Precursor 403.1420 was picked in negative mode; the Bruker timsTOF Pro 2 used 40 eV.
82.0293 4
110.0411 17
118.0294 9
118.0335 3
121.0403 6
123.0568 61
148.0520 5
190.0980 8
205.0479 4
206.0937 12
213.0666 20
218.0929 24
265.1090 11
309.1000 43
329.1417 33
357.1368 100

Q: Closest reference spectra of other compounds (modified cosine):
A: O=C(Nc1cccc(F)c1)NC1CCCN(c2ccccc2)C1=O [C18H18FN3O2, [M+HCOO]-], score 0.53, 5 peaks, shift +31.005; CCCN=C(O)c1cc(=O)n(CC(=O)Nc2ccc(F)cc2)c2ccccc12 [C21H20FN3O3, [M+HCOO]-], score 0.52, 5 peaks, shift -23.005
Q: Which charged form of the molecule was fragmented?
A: [M+HCOO]-
Q: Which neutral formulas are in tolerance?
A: C18H19FN4O3 (-0.9 ppm), C17H23FO7 (+2.8 ppm), C11H16F2N10O2 (+3.4 ppm), C14H15FN10O (+6.6 ppm), C15H29Cl2FN2S (+7.1 ppm); 79 CHNOPSFCl formulas within 10 ppm
Q: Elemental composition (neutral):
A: C18H19FN4O3
Q: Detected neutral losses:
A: CH2O2 (formic acid from the adduct) to 357.1368
Q: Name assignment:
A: N2-[1-(2-fluorophenyl)-2-oxopiperidin-3-yl]-1-methyl-1H-pyrrole-2,4-dicarboxamide
Q: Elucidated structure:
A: Cn1cc(C(N)=O)cc1C(=O)NC1CCCN(c2ccccc2F)C1=O
